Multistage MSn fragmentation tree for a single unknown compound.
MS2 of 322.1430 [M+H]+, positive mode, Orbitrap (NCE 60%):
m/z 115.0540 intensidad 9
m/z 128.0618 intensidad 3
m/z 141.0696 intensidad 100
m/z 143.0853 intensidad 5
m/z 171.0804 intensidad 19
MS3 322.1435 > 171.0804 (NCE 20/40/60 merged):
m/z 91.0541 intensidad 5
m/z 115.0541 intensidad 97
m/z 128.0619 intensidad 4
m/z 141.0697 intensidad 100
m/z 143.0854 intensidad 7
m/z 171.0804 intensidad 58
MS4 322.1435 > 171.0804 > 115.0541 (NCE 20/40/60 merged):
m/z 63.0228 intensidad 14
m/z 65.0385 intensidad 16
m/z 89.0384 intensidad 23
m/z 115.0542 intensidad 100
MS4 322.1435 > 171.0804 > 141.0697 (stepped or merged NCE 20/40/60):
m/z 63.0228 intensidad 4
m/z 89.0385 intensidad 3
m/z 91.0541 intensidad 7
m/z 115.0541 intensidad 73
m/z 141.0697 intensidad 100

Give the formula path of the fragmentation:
C20H20NO3+ -(C8H9NO2)-> C12H11O+ -(C3H4O)-> C9H7+
C20H20NO3+ -(C8H9NO2)-> C12H11O+ -(CH2O)-> C11H9+
formula	C20H19NO3
smiles	COc1ccc2ccccc2c1CNCc1ccc2c(c1)OCO2
name	1-(1,3-benzodioxol-5-yl)-N-[(2-methoxynaphthalen-1-yl)methyl]methanamine
